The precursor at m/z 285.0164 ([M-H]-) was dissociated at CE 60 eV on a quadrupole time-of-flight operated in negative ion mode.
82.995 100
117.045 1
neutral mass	286.0235
candidate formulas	C7H12Cl2N4O4 (+0.4 ppm), C14H10N2OS2 (+0.8 ppm), C8H7ClN6O4 (+6.8 ppm); 63 CHNOPSFCl formulas within 10 ppm
formula	C14H10N2OS2
fragments	82.995 C4H3S-
smiles	O=C(Nc1ccc(-c2nccs2)cc1)c1cccs1
